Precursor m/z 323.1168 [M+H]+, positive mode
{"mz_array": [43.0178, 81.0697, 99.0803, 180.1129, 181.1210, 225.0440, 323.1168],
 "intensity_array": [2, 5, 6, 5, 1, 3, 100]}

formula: C14H18N4O3S
fragments: 180.1129 C9H14N3O+, 99.0803 C6H11O+, 81.0697 C6H9+
smiles: O=S(=O)(Nc1cnn(CC2CCCCO2)c1)c1cccnc1
instrument: Orbitrap ID-X
collision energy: 20% (normalized)
